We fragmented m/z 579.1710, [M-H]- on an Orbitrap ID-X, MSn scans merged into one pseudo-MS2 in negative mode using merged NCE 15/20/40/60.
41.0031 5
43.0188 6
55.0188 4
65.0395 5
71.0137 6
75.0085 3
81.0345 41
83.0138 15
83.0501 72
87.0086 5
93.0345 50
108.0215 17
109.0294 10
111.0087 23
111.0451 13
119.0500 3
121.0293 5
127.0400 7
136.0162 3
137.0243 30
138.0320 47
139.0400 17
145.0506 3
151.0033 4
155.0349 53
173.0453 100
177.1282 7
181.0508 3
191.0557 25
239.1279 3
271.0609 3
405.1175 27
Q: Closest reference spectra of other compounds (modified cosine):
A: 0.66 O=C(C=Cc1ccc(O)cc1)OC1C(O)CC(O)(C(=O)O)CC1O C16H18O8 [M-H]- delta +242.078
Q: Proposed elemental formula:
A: C27H32O14
Q: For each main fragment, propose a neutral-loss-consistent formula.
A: 173.0453 C7H9O5-, 155.0349 C7H7O4-, 138.0320 C7H6O3-, 93.0345 C6H5O-, 83.0501 C5H7O-
Q: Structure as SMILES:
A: O=C(OCC1OC(Oc2ccc(O)cc2COC(=O)C2(O)C(O)CCC(O)C2O)C(O)C(O)C1O)c1ccccc1
